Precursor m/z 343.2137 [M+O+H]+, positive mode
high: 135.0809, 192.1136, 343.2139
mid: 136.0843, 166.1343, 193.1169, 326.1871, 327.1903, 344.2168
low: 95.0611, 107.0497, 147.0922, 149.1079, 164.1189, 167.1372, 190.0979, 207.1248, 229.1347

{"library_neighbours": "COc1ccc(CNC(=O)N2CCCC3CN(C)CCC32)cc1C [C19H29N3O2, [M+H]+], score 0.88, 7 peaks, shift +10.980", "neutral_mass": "326.2107", "formula": "C19H26N4O", "smiles": "Cc1ccc(C)cc1N1CCN(C(=O)Cc2c(C)n[nH]c2C)CC1", "instrument": "Bruker timsTOF Pro 2", "collision_energy": "20 eV", "ccs": "175.1"}
